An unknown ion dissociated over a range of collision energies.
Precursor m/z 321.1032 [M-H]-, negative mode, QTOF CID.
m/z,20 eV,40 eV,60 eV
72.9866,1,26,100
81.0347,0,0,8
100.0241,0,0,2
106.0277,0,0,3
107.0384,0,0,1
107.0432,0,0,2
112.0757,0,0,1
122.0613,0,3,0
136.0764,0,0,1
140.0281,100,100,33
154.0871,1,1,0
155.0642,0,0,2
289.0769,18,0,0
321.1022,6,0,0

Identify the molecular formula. C14H18N4O3S. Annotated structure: COCC(NC(=O)Nc1nnc(C2CC2)s1)c1ccc(C)o1.
